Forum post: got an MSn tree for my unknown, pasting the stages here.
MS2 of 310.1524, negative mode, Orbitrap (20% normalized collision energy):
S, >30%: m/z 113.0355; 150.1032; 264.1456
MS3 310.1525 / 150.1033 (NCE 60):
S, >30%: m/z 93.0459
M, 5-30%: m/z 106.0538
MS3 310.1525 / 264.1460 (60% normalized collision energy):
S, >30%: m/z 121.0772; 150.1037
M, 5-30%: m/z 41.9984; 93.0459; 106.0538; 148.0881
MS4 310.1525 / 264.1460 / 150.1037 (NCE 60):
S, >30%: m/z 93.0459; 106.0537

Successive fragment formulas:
C13H20N5O4-, minus C5H8N2O4 gives C8H12N3-
C13H20N5O4-, minus CH2O2 gives C12H18N5O2-, minus C4H6N2O2 gives C8H12N3-
Question: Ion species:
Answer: [M+HCOO]-
Question: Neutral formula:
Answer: C12H19N5O2
Question: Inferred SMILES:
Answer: CNC(=O)NCC(=O)N1CCC(c2cnc[nH]2)CC1
